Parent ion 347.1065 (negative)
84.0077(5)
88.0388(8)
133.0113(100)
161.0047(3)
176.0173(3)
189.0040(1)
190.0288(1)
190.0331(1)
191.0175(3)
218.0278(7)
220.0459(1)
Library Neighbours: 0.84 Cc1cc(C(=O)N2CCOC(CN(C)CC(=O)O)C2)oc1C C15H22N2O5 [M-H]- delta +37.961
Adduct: [M-H]-
Formula: C17H20N2O4S
Smiles: CN(CC(=O)O)CC1CN(C(=O)c2ccc3sccc3c2)CCO1
Instrument: Bruker timsTOF Pro 2
Collision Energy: 60 eV
Ccs: 200.3
